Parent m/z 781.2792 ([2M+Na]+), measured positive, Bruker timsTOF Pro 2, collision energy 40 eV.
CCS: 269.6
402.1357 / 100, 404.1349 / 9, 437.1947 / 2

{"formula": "C19H25NO5S"}
